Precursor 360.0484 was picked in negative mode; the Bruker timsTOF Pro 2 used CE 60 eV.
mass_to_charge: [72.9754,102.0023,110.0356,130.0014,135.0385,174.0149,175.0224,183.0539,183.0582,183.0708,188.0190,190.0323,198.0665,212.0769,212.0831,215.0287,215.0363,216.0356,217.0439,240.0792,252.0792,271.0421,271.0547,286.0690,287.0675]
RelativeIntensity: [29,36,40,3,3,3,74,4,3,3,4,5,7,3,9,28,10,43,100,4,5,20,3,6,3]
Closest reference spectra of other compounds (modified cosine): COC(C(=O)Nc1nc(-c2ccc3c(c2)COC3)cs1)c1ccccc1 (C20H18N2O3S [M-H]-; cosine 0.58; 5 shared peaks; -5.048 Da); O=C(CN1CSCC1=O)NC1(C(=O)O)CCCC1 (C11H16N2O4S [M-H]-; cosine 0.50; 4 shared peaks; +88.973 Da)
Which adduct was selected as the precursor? [M-H]-
Formulas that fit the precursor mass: C16H15N3O3S2 (+0.5 ppm), C13H16NO9P (-1.6 ppm), C13H17Cl2N5OS (+7.2 ppm), C12H17ClN5O2PS (+7.7 ppm), C20H11NO6 (-8.2 ppm); 124 CHNOPSFCl formulas within 10 ppm
Chemical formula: C16H15N3O3S2
Major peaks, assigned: 215.0287 C11H7N2OS-, 102.0023 C3H4NOS-, 72.9754 C2HOS-
In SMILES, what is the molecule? C1Cc2cc(-c3csc(NC(=O)CN4CSCC4=O)n3)ccc2O1
Name: N-[4-(2,3-dihydro-1-benzofuran-5-yl)-1,3-thiazol-2-yl]-2-(4-oxo-1,3-thiazolidin-3-yl)acetamide
